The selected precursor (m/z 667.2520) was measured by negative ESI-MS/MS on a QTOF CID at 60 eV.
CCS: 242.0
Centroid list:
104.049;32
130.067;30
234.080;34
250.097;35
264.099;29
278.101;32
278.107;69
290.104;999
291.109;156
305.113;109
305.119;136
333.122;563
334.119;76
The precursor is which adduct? [2M-H]-
What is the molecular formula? C16H14N8O
Groups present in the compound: amide; benzene ring
Structure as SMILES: Cn1nnc2cc(C(=O)Nc3ccc(Cc4nnn[nH]4)cc3)ccc21
